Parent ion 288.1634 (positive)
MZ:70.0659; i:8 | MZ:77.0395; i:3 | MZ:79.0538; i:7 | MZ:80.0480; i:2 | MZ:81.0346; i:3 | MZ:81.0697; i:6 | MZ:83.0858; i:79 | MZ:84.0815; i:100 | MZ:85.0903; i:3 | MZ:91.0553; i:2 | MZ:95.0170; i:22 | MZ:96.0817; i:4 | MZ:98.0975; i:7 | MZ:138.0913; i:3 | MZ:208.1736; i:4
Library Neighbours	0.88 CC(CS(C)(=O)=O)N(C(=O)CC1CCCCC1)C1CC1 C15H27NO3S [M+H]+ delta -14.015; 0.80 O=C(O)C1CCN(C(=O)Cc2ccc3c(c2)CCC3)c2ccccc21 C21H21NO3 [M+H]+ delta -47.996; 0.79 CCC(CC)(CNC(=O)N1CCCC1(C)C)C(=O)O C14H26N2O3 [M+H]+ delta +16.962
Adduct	[M+H]+
Formula	C14H25NO3S
Fragments	98.0975 C6H12N+, 95.0170 C2H7O2S+, 84.0815 C5H10N+, 83.0858 C6H11+, 70.0659 C4H8N+
Smiles	CC(CS(C)(=O)=O)N(C(=O)CC1CCCC1)C1CC1
Name	2-cyclopentyl-N-cyclopropyl-N-(1-methanesulfonylpropan-2-yl)acetamide
Instrument	Bruker timsTOF Pro 2
Collision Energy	60 eV
Ccs	163.8
